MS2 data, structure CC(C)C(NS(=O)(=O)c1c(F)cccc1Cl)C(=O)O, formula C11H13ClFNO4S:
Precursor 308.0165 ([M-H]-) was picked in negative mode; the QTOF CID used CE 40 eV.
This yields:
Mz 77.965 Int 100; Mz 110.017 Int 41; Mz 111.024 Int 10; Mz 125.987 Int 66;
Mz 126.996 Int 28; Mz 128.990 Int 60; Mz 141.982 Int 17; Mz 173.955 Int 19;
Mz 187.958 Int 33; Mz 189.951 Int 9; Mz 190.957 Int 5; Mz 207.964 Int 39
CCS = 221.5
